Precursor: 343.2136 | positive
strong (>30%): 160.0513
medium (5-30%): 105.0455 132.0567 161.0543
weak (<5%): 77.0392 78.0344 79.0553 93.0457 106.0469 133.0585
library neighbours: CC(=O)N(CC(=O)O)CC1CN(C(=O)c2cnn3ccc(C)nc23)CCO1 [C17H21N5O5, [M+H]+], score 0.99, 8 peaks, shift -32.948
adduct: [M+H]+
formula: C19H26N4O2
fragments: 160.0513 C8H6N3O+; 132.0567 C7H6N3+
smiles: c1(C(=O)N(C)C2CC(OCC)C23CCCC3)cnn2ccc(C)nc12
instrument: Bruker timsTOF Pro 2
collision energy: 60 eV
ccs: 184.1
